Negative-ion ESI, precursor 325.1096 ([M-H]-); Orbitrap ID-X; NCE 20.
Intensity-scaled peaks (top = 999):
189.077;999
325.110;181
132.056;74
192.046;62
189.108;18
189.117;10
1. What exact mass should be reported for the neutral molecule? 326.1179
2. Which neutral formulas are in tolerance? C12H24ClN2O4P (+2.0 ppm), C17H15FN4O2 (-3.2 ppm), C11H20ClFN4O4 (+3.6 ppm); 29 CHNOPSFCl formulas within 5 ppm
3. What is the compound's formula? C17H15FN4O2
4. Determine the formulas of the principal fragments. 189.077 C9H9N4O-, 132.056 C7H6N3-
5. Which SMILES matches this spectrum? O=C(Cc1ccccc1F)NCC(=O)Nc1nc2ccccc2[nH]1
6. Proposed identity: N-{[(1H-1,3-BENZODIAZOL-2-YL)CARBAMOYL]METHYL}-2-(2-FLUOROPHENYL)ACETAMIDE
